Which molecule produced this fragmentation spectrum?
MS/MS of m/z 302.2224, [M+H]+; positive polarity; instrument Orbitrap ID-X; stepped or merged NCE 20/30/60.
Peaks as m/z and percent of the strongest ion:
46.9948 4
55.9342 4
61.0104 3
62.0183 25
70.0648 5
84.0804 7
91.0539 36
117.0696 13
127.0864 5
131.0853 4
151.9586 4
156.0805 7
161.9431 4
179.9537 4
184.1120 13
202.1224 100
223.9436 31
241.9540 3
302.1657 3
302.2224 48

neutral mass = 301.2154
precursor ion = C18H28N3O+
fragments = 202.1224 C13H16NO+; 184.1120 C13H14N+; 156.0805 C11H10N+; 127.0864 C6H11N2O+; 117.0696 C9H9+; 91.0539 C7H7+; 84.0804 C5H10N+; 70.0648 C4H8N+
diagnostic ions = 91.0539 = benzyl/tropylium
formula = C18H27N3O
rdbe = 7
groups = tertiary amine; urea; benzene ring; piperazine
smiles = CN1CCN(C(=O)N2CCCCC(c3ccccc3)C2)CC1
